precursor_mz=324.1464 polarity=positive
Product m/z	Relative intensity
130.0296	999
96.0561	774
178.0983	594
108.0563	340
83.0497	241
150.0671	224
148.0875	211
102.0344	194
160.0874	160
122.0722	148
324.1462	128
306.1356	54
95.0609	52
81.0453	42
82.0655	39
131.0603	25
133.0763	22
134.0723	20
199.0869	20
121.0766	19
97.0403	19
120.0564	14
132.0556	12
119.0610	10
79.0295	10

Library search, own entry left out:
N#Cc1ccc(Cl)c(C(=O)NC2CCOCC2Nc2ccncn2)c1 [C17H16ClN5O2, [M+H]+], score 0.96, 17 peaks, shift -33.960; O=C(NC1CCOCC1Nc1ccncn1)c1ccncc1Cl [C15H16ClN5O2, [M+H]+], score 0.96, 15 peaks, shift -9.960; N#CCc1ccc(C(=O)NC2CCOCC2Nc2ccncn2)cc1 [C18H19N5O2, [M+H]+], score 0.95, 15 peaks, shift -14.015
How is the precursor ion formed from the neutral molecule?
[M+H]+
What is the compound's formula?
C17H17N5O2
Putative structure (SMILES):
N#Cc1ccc(C(=O)NC2CCOCC2Nc2ccncn2)cc1
Instrument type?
Bruker timsTOF Pro 2
CE:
40 eV
CCS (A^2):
184.6
